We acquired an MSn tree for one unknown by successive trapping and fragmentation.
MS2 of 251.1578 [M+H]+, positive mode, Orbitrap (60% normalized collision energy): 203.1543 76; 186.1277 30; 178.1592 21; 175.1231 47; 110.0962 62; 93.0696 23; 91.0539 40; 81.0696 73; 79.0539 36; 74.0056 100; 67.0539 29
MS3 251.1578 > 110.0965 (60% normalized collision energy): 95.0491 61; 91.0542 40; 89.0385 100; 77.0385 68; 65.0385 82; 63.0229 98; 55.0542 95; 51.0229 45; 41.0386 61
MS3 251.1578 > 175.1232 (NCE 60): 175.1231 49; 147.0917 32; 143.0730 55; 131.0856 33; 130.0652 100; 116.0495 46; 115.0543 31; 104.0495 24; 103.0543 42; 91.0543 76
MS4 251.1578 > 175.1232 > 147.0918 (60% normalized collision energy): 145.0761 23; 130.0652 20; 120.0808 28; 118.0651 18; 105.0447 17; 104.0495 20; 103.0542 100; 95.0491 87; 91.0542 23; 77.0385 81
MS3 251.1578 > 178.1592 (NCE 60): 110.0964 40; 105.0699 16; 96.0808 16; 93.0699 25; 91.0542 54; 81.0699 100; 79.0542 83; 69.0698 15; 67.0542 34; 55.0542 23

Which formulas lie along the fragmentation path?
C14H23N2S+ -(C7H11NS)-> C7H12N+
C14H23N2S+ -(C3H8S)-> C11H15N2+ -(C2H4)-> C9H11N2+
C14H23N2S+ -(C2H3NS)-> C12H20N+
1. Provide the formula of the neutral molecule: C14H22N2S
2. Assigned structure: N1C(SC)=NC2(CCCCC2)C2=C1CCCC2
